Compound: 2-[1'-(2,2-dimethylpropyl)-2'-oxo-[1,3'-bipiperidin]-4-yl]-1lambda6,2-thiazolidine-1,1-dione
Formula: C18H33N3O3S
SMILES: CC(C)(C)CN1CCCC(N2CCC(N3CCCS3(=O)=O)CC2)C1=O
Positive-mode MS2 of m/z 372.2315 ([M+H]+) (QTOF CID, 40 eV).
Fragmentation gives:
# m/e|height %|ion
70.0659|5|C4H8N+
82.0660|4|C5H8N+
84.0814|8|C5H10N+
124.1128|3|C8H14N+
136.1126|19|C9H14N+
138.1282|9|C9H16N+
140.1439|100|C9H18N+
142.1595|30|C9H20N+
169.1700|3|C10H21N2+
197.1652|35|C11H21N2O+
223.2175|12|C14H27N2+
251.2124|42|C15H27N2O+
257.1323|45|C12H21N2O2S+
259.1479|4|C12H23N2O2S+
372.2325|19|C18H34N3O3S+
Ion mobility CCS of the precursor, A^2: 188.8
